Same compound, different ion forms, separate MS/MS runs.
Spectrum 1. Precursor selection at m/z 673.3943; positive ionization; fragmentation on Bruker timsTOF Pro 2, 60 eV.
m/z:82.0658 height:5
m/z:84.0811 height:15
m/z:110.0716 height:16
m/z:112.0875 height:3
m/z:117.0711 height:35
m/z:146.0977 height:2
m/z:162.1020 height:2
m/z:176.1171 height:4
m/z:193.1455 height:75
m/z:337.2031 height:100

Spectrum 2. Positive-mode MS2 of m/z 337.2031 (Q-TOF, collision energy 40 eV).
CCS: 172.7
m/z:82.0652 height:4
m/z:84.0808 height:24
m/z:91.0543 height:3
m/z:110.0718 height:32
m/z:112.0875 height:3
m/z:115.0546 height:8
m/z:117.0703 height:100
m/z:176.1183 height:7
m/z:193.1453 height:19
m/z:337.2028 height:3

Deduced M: 336.1935 from 673.3943 as [2M+H]+; 336.1958 from 337.2031 as [M+H]+.
Q: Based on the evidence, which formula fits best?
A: C20H24N4O
Q: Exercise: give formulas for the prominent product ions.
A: from the [M+H]+ precursor, 193.1453 C10H17N4+, 117.0703 C9H9+, 115.0546 C9H7+, 110.0718 C5H8N3+, 84.0808 C5H10N+
Q: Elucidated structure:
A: Cc1ccc(NC2CCN(C(=O)C3CCc4ccccc43)CC2)nn1
Q: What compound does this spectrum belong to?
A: N-[1-(2,3-dihydro-1H-indene-1-carbonyl)piperidin-4-yl]-6-methylpyridazin-3-amine
